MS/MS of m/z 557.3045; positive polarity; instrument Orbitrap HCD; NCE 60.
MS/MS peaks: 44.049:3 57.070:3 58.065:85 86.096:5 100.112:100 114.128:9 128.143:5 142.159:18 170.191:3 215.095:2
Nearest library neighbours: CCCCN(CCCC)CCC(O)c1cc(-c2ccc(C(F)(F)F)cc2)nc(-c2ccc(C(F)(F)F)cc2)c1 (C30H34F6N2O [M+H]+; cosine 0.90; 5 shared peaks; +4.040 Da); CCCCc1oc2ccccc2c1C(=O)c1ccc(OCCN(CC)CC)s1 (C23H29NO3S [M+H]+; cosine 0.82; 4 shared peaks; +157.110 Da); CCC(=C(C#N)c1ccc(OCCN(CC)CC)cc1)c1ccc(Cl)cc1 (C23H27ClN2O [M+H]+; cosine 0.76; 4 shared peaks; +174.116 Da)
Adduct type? [M+H]+
Q: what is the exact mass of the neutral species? 556.2971
Formula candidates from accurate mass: C31H44N2O5S (+0.2 ppm), C33H41N4O2P (+0.9 ppm), C23H43ClF6N4O2 (-1.2 ppm), C24H41F5N6OS (-1.9 ppm), C20H45Cl2F3N8O2 (-4.0 ppm); 137 CHNOPSFCl formulas within 5 ppm
What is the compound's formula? C31H44N2O5S
Key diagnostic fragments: 57.070 = butyl cation
Ontology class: Organooxygen compounds / Carbonyl compounds
Functional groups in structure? ketone, tertiary amine, aniline nitrogen, sulfonamide, benzene ring, furan
Predicted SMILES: C(C)CCN(CCCC)CCCOc1ccc(C(=O)c2c(CCCC)oc3ccc(NS(C)(=O)=O)cc23)cc1
Identified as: Dronedarone
